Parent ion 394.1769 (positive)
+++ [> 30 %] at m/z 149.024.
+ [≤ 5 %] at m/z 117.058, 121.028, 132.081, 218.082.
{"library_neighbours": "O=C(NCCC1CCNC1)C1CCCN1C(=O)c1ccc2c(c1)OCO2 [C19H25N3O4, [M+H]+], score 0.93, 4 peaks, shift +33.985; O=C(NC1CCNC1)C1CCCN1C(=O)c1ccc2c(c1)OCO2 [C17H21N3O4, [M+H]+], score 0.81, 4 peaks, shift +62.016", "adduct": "[M+H]+", "neutral_mass": "393.1689", "candidate_formulas": "C22H23N3O4 (+2.0 ppm), C22H26ClF2NO (+6.4 ppm), C19H24F5NO2 (-7.9 ppm), C18H19N9O2 (+8.8 ppm); 100 CHNOPSFCl formulas within 10 ppm", "formula": "C22H23N3O4", "smiles": "O=C(NCc1ccc2c(c1)CNC2)C1CCCN1C(=O)c1ccc2c(c1)OCO2", "instrument": "Bruker timsTOF Pro 2", "collision_energy": "40 eV", "ccs": "189.3"}
